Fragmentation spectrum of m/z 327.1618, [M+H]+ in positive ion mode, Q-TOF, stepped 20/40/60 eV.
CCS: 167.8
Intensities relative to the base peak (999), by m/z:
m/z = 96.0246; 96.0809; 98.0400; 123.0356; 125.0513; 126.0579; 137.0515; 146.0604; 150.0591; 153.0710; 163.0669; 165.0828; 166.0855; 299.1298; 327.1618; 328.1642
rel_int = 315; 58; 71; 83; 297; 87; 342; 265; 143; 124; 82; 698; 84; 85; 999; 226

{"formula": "C18H19FN4O", "groups": "methoxy; secondary amine; aniline nitrogen; nitrile; benzene ring; pyridine; pyrrolidine", "smiles": "O(C)c1cc(CNC2CCN(c3ncccc3F)C2)ccc1C#N"}
